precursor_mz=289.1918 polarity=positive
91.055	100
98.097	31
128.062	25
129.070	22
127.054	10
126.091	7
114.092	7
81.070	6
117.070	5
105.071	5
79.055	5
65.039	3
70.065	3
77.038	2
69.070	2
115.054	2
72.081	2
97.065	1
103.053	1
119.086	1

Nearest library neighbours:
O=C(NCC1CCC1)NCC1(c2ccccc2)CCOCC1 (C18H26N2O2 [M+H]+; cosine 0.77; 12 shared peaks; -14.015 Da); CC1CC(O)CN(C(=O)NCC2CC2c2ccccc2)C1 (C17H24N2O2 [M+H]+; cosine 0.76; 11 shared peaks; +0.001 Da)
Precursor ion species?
[M+H]+
Possible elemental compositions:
C10H24N8S (+0.2 ppm), C17H24N2O2 (+2.6 ppm), C12H22F2N6 (-10.0 ppm); 11 CHNOPSFCl formulas within 10 ppm
Predicted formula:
C17H24N2O2
What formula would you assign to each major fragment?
129.070 C10H9+; 128.062 C10H8+; 127.054 C10H7+; 126.091 C7H12NO+; 114.092 C6H12NO+; 98.097 C6H12N+; 91.055 C7H7+; 81.070 C6H9+
Structure, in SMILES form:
CC1CCC(C(N)=O)CN1C(=O)CCCc1ccccc1
Assigned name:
6-methyl-1-(4-phenylbutanoyl)piperidine-3-carboxamide
Instrument:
Bruker timsTOF Pro 2
Energy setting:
60 eV
Collision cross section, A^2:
165.1
